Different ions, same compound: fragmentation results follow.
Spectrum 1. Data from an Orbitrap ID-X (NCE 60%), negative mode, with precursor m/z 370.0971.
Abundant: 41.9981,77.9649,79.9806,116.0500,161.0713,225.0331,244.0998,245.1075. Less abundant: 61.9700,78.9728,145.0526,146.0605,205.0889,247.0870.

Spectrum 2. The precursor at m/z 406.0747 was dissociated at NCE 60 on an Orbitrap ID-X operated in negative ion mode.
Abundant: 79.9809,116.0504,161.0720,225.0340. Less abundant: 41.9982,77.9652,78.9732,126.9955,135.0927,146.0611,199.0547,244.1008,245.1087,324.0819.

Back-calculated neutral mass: 371.1044 from 370.0971 as [M-H]-; 371.1053 from 406.0747 as [M+Cl]-.
FORMULA: C17H17N5O3S
FRAGMENTS: from the [M-H]- precursor, 225.0331 C9H9N2O3S-, 116.0500 C8H6N-, 79.9806 H2NO2S-, 77.9649 NO2S-, 41.9981 CNO-
SMILES: Cc1cc(S(N)(=O)=O)cc(NC(=O)c2cccc(-n3ccnn3)c2)c1C
